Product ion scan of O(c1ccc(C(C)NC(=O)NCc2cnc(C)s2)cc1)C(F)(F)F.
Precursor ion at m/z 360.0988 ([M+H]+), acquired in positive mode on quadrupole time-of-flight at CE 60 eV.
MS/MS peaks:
strong (>30%): 113.030 155.028
medium (5-30%): 70.995 77.039 86.006 88.022 100.022 103.055 112.022 157.024 189.052
weak (<5%): 72.003 86.990 115.025
CCS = 174.7
